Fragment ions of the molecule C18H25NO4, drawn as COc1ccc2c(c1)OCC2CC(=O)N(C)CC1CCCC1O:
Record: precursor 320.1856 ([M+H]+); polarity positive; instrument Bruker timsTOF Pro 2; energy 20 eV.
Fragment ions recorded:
112.113(11) / 130.123(8) / 149.060(100) / 154.123(39) / 178.123(5) / 196.134(10) / 302.176(69) / 320.186(45)
